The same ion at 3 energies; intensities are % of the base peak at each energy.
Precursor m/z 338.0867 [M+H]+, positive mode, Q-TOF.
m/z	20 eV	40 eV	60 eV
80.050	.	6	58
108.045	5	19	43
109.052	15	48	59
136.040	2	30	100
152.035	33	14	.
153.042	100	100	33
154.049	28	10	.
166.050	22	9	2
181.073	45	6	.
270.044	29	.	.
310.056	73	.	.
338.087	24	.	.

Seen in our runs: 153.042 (C7H7NO3+) tops the low-energy scan, 136.040 (C7H6NO2+) tops the high-energy scan.
Question: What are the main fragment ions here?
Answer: 310.056 C11H14F2NO5S+, 270.044 C11H12NO5S+, 181.073 C9H11NO3+, 166.050 C8H8NO3+, 153.042 C7H7NO3+, 136.040 C7H6NO2+, 109.052 C6H7NO+, 108.045 C6H6NO+
Question: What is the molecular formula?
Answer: C13H17F2NO5S
Question: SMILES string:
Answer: FC(C)(F)CCS(=O)(=O)Nc1ccc(C(=O)OCC)cc1O
